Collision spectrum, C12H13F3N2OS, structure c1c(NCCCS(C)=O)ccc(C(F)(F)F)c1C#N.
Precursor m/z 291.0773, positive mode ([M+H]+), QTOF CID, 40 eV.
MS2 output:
  62.9894; 5.5 = CH3OS+
  77.0055; 32.1 = C2H5OS+
  102.0337; 17.4 = C7H4N+
  105.0370; 100.0 = C4H9OS+
  107.0324; 6.9
  128.0371; 5.2 = C8H4N2+
  129.0450; 15.2 = C8H5N2+
  130.0289; 5.3
  140.0494; 12.2 = C10H6N+
  152.0313; 25.2
  157.0401; 98.4
  159.0356; 16.1 = C9H4FN2+
  167.0605; 10.8
  179.0419; 66.1 = C9H5F2N2+
  187.0675; 21.2
  199.0479; 5.5 = C9H6F3N2+
Ion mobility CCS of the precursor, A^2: 160.1
